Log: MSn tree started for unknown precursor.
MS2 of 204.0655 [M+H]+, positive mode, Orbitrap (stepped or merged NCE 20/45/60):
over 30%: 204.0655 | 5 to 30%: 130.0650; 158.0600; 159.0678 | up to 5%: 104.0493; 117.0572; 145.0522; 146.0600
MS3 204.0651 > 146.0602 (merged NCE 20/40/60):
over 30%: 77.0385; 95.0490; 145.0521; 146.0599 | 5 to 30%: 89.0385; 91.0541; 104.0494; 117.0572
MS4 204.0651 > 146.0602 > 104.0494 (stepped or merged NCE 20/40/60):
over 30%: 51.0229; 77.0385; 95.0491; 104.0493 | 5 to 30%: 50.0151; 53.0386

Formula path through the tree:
C11H10NO3+ -(C2H2O2)-> C9H8NO+ -(C2H2O)-> C7H6N+
- Proposed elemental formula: C11H9NO3
- Any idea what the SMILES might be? O=C(O)Cn1ccc(=O)c2ccccc21
